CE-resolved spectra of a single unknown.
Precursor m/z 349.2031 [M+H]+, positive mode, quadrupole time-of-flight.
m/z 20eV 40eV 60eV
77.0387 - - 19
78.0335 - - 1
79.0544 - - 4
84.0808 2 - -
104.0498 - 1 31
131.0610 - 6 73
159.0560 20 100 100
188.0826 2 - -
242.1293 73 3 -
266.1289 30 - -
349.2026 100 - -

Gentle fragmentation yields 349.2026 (C21H25N4O+) as the main ion, while stronger fragmentation makes 159.0560 (C9H7N2O+) the main ion.
Which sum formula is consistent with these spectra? C21H24N4O. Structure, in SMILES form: N1(C(=O)c2cn3ccc(C)cc3n2)CCC(Nc2ccccc2C)CC1.
